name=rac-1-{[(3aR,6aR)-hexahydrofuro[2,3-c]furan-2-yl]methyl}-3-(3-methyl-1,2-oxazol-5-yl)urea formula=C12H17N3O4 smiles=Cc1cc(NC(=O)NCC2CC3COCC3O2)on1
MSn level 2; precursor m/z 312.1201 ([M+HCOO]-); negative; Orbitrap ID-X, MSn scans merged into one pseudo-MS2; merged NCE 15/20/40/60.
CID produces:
large: 41.9983 [CNO-] 97.0406 [C4H5N2O-] 266.1146 [C12H16N3O4-]
